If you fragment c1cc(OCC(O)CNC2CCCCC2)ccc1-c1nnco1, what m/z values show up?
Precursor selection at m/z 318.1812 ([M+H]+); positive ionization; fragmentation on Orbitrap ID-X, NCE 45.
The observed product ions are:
55.054:46,56.049:31,74.060:29,83.085:30,121.029:6,147.044:3,159.044:17,163.050:100,175.051:8,189.066:34,201.066:15,236.104:15
